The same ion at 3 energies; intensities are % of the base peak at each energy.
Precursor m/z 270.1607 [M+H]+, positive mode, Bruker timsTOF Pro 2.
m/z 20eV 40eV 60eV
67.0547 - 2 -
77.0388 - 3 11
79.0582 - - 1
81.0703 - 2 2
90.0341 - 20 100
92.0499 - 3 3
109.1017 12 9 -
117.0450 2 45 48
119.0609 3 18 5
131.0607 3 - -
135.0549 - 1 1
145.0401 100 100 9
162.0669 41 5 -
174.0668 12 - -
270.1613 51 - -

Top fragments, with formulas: 174.0668 C9H8N3O+; 119.0609 C7H7N2+; 117.0450 C7H5N2+; 90.0341 C6H4N+; 77.0388 C6H5+. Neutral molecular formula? C16H19N3O. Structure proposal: NCC(C)NC(=O)c1ccc(-c2ccccc2)nc1C. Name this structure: N-[(2S)-1-aminopropan-2-yl]-2-methyl-6-phenylpyridine-3-carboxamide.
